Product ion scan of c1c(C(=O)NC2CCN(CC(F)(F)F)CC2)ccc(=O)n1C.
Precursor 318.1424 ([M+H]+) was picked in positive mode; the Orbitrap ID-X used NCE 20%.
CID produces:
Tall [over 30%]: m/z 136.0392; 318.1422
Medium [5 to 30%]: m/z 219.1129; 166.0838
